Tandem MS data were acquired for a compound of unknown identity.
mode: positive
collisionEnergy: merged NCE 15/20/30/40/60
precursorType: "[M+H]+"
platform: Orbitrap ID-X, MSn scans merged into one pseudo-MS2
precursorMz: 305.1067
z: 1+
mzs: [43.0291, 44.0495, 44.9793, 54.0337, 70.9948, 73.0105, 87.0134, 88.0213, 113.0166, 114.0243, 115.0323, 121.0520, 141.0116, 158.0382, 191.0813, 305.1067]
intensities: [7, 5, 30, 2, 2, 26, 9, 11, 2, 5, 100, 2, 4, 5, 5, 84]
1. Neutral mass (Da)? 304.0994
2. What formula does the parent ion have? C14H17N4O2S+
3. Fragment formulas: 191.0813 C10H11N2O2+; 115.0323 C4H7N2S+; 43.0291 CH3N2+
4. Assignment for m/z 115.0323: C4H7N2S+
5. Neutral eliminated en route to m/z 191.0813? C4H6N2S
6. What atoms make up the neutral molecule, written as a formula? C14H16N4O2S
7. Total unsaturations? 9
8. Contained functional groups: amide, benzene ring, thiazole
9. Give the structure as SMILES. CCOc1ccccc1C=NNC(=O)c1sc(N)nc1C
